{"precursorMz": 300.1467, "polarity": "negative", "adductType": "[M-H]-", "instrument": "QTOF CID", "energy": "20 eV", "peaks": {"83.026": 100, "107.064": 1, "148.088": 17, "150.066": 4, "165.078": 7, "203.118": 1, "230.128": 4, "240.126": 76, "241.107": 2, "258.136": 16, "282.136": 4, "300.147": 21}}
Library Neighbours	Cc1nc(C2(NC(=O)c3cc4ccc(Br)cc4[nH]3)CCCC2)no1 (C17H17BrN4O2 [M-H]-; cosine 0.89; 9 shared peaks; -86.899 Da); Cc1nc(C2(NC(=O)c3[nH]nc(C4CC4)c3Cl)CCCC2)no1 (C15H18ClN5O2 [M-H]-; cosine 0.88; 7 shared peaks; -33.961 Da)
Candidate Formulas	C15H19N5O2 (+0.3 ppm), C10H22F3N5S (-2.7 ppm), C13H18F3N5 (+8.5 ppm); 23 CHNOPSFCl formulas within 10 ppm
Formula	C15H19N5O2
Precursor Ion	C15H18N5O2-
Fragments	240.126 C13H14N5-, 148.088 C8H10N3-, 83.026 C3H3N2O-
Name	5-cyclopropyl-N-[1-(5-methyl-1,2,4-oxadiazol-3-yl)cyclopentyl]-1H-pyrazole-3-carboxamide
Smiles	Cc1nc(C2(NC(=O)c3cc(C4CC4)[nH]n3)CCCC2)no1
